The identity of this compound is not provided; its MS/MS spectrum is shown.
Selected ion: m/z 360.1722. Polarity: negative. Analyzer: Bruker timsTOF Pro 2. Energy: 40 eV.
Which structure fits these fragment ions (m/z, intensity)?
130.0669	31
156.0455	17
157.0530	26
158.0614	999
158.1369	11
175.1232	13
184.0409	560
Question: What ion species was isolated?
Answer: [M-H]-
Question: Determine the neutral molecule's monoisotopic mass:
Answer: 361.1790
Question: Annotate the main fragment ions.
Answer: 184.0409 C11H6NO2-, 158.0614 C10H8NO-, 130.0669 C9H8N-
Question: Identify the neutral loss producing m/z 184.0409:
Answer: C11H16N2
Question: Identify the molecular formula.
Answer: C22H23N3O2
Question: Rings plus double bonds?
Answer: 13
Question: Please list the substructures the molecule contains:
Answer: amide, aniline nitrogen, benzene ring, pyridine, piperidine
Question: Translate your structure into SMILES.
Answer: c1ccc(NC(=O)Cc2cc3ccccc3[nH]c2=O)c(N2CCCCC2)c1
